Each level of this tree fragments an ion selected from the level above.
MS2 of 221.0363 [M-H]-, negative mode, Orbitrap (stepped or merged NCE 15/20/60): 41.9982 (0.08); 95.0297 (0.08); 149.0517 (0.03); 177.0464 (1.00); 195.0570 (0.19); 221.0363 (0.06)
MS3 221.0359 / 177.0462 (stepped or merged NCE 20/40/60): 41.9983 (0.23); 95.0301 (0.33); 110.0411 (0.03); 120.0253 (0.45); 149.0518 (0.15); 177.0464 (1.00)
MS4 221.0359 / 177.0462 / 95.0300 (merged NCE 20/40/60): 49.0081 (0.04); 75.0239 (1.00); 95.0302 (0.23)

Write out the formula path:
C10H6FN2O3-, minus CO2 gives C9H6FN2O-
Provide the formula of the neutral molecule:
C10H7FN2O3
Resolved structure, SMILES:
Fc1ccc2ncn(CC(=O)O)c(=O)c2c1
What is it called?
2-(6-fluoro-4-oxo-3,4-dihydroquinazolin-3-yl)acetic acid
